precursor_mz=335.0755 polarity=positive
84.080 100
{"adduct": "[M+H]+", "formula": "C16H19BrN2O", "smiles": "CC(=O)n1cc(CC2CCCN2C)c2cc(Br)ccc21", "instrument": "Orbitrap ID-X", "collision_energy": "30% (normalized)"}
